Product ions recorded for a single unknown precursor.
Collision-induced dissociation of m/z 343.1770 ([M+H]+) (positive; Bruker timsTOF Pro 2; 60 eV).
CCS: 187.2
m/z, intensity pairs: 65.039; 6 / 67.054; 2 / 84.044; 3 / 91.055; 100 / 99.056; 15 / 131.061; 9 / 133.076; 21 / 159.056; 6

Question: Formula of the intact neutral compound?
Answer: C18H22N4O3
Question: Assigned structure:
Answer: C1CC(Nc2nc(-c3ccc(C)cc3)no2)C(=O)N1C1CCOCC1
Question: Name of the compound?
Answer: 3-{[3-(4-methylphenyl)-1,2,4-oxadiazol-5-yl]amino}-1-(oxan-4-yl)pyrrolidin-2-one
